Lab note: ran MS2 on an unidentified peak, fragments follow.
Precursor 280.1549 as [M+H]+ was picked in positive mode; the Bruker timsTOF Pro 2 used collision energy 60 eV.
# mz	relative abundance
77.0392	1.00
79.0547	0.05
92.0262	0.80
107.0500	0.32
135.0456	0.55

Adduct [M+H]+ -> M = 280.1549 - 1.0073 = 279.1476 Da
13 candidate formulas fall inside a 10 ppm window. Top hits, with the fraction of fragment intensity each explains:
C15H21NO4 +2.0 ppm, 100%
C8H18FN7O3 +7.6 ppm, 100%
C15H22ClN3 -9.3 ppm, 80%
Rather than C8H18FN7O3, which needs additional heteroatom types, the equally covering C15H21NO4 is selected (+2.0 ppm, RDBE 6).
Identify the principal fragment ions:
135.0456 C8H7O2+, loss of C7H15NO2; methylenedioxybenzyl or methoxybenzoyl
107.0500 C7H7O+, loss of C8H15NO3
92.0262 C6H4O+, loss of C9H18NO3
79.0547 C6H7+, loss of C9H15NO4
77.0392 C6H5+, loss of C9H17NO4; phenyl
Compound: C(N(CC(=O)O)C(=O)c1ccc(OC)cc1)C(C)(C)C; Formula: C15H21NO4
